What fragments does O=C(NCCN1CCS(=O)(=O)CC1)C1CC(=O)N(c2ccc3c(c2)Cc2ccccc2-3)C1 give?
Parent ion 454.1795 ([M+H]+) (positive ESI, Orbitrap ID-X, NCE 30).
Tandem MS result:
[454.179,3.3] "C24H28N3O4S+";[319.144,3.0] "C20H19N2O2+";[261.091,11.7] "C10H17N2O4S+"
[194.097,100.0] "C14H12N+";[162.059,9.1] "C6H12NO2S+";[126.055,19.3] "C6H8NO2+"
